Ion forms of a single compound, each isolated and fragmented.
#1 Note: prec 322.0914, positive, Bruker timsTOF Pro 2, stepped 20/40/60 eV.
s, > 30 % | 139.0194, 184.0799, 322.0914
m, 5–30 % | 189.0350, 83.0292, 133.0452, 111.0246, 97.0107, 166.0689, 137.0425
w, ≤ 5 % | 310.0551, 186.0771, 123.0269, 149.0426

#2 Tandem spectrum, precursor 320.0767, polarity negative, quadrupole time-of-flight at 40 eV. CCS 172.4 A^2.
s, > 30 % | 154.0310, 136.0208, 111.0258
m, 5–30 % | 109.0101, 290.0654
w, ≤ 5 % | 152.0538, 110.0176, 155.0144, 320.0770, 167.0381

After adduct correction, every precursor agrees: 321.0841 from 322.0914 as [M+H]+, 321.0840 from 320.0767 as [M-H]-.
{"formula": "C16H16FNO3S", "fragments": "from the [M-H]- precursor, 290.0654 C15H13FNO2S-; 154.0310 C7H5FNO2-; 136.0208 C7H3FNO-; 111.0258 C6H4FO-; 109.0101 C6H2FO-", "smiles": "Oc1cc(F)ccc1C(=O)N1CC(CO)C(c2ccsc2)C1", "name": "5-fluoro-2-[(3S,4R)-3-(hydroxymethyl)-4-(thiophen-3-yl)pyrrolidine-1-carbonyl]phenol"}
